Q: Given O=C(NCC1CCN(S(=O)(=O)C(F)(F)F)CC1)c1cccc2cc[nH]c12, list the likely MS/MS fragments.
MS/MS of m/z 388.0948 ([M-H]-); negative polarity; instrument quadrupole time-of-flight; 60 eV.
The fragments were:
- MZ=77.9658|INT=0.40 = NO2S-
- MZ=82.9612|INT=0.19
- MZ=114.0348|INT=0.24 = C8H4N-
- MZ=116.0504|INT=0.29 = C8H6N-
- MZ=132.9571|INT=0.13 = CF3O2S-
- MZ=141.0458|INT=1.00 = C9H5N2-
- MZ=147.9685|INT=0.72 = CHF3NO2S-
- MZ=159.0564|INT=0.25 = C9H7N2O-
CCS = 187.1
